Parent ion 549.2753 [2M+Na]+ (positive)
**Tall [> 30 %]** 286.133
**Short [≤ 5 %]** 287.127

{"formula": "C14H18FN3O", "precursor_ion": "C28H36F2N6NaO2+", "instrument": "Bruker timsTOF Pro 2", "collision_energy": "40 eV", "ccs": "231.9"}
